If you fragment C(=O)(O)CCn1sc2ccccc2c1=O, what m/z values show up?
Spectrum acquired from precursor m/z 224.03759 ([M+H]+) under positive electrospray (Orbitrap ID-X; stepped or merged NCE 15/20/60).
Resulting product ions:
206.02695(1000); 55.01767(768); 224.03766(397); 152.01631(366); 164.01638(157); 135.99756(105); 73.02817(82); 109.01036(76); 137.00536(27); 105.03320(24); 134.00566(21)
